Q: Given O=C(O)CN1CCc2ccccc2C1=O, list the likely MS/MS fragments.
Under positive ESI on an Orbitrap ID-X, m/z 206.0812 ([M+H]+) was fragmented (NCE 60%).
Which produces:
42.034  0.077
65.038  0.024
79.054  0.030
91.054  0.733
95.049  0.038
103.054  0.301
105.070  0.142
109.065  0.127
115.054  0.240
117.057  0.263
118.041  0.088
119.049  0.446
130.065  1.000
131.049  0.230
131.073  0.032
132.081  0.209
133.065  0.047
142.065  0.076
145.052  0.609
160.076  0.541
